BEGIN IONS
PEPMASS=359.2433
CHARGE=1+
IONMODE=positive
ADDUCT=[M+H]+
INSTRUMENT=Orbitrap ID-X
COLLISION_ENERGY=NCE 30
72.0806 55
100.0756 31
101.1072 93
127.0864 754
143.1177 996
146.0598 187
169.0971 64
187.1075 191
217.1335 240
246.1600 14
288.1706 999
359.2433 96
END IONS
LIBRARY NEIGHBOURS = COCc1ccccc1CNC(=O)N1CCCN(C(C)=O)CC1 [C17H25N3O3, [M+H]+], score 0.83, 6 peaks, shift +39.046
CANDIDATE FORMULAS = C20H38OS2 (-1.1 ppm), C20H30N4O2 (-2.4 ppm), C12H32ClFN8O (-3.2 ppm); 13 CHNOPSFCl formulas within 5 ppm
FORMULA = C20H30N4O2
PRECURSOR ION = C20H31N4O2+
FRAGMENTS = 288.1706 C16H22N3O2+; 143.1177 C7H15N2O+; 127.0864 C6H11N2O+
RDBE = 8
SMILES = CC(=O)N1CCCN(C(=O)NCC(c2ccccc2)N2CCCC2)CC1
